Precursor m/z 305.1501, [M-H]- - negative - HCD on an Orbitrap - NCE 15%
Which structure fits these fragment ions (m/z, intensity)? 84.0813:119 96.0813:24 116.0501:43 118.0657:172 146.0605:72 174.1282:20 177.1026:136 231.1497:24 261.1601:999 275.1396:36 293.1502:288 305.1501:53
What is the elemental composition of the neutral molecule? C16H22N2O4. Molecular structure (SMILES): C(NC(=O)N(C)C1CCOCC1)(C(=O)O)c1cccc(C)c1.
